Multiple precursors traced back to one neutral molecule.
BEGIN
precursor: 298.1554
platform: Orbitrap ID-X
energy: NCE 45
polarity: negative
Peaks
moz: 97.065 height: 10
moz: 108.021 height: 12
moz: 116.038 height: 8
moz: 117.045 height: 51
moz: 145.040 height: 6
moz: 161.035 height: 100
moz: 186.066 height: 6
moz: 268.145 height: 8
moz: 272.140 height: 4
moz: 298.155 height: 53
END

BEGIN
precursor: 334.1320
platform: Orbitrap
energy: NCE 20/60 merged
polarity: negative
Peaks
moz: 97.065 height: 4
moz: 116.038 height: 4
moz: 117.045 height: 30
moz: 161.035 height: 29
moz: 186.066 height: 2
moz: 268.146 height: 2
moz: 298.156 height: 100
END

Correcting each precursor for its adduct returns 299.1627 from 298.1554 as [M-H]-, 299.1626 from 334.1320 as [M+Cl]-.
Formula:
C17H21N3O2
Formula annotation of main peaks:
from the [M+Cl]- precursor, 298.156 C17H20N3O2-, 117.045 C7H5N2-, 116.038 C7H4N2-, 97.065 C6H9O-
Best-matching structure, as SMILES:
O=C(c1cccc2[nH]cnc12)N1CCOCC2(CCCC2)C1
Name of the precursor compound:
10-(1H-1,3-benzodiazole-4-carbonyl)-7-oxa-10-azaspiro[4.6]undecane
